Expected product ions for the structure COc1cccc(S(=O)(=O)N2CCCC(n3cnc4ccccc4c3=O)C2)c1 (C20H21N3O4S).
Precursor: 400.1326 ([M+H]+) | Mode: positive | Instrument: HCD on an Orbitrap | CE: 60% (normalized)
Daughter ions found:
53.0384 2 <C4H5+>, 77.0384 5 <C6H5+>, 79.0540 4 <C6H7+>, 82.0649 5 <C5H8N+>, 83.0727 3 <C5H9N+>, 92.0255 7 <C6H4O+>, 95.0489 19 <C6H7O+>, 105.0446 7, 107.0490 22 <C7H7O+>, 121.0647 2, 125.0595 100, 135.0552 21, 147.0553 5 <C8H7N2O+>, 171.0112 24 <C7H7O3S+>, 200.0378 2 <C8H10NO3S+>
